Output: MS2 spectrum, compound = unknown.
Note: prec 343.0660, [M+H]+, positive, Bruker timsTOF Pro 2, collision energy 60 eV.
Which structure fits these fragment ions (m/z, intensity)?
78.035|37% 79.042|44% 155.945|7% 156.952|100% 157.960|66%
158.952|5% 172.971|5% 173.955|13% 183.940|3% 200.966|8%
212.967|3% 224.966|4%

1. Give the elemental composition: C14H19BrN2O3
2. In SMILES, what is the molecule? CCC(CC)C(NC(=O)c1ccncc1Br)C(=O)OC
